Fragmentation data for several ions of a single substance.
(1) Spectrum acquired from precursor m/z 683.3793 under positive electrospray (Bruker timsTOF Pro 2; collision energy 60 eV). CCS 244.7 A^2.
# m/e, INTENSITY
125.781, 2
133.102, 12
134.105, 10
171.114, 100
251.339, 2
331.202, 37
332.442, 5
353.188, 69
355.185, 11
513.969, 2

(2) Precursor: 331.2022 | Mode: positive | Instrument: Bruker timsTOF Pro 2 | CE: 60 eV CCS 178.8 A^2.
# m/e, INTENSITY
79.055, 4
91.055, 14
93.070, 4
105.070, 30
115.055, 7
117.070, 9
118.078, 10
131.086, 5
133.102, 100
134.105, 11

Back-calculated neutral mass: 330.1950 from 683.3793 as [2M+Na]+; 330.1949 from 331.2022 as [M+H]+.
MolecularFormula: C19H26N2O3
Note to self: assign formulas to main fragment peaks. from the [M+H]+ precursor, 133.102 C10H13+, 118.078 C9H10+, 117.070 C9H9+, 105.070 C8H9+, 91.055 C7H7+
SMILES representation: C1COC(=O)N1CC1CCN(C(=O)Cc2c(C)cc(C)cc2C)C1
